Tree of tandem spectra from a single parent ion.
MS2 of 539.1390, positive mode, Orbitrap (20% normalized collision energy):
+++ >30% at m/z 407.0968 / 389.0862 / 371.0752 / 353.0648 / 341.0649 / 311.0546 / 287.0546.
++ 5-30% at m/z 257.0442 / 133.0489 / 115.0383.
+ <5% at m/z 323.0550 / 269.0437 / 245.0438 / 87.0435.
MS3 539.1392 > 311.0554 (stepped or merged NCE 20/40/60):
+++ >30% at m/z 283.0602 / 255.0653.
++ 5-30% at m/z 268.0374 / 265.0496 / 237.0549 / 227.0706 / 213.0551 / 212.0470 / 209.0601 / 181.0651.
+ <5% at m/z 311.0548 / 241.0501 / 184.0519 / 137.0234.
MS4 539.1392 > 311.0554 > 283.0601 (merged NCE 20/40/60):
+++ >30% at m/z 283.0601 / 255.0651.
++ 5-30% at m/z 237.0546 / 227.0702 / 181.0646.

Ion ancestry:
C24H27O14+ -(C7H16O8)-> C17H11O6+ -(CO)-> C16H11O5+
Q: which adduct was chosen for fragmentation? [M+H]+
Composition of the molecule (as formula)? C24H26O14
Which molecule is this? Sibiricaxanthone B
What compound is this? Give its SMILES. O=c1c2cc(O)ccc2oc2cc(O)c(C3OC(CO)C(O)C(O)C3OC3OCC(O)(CO)C3O)c(O)c12
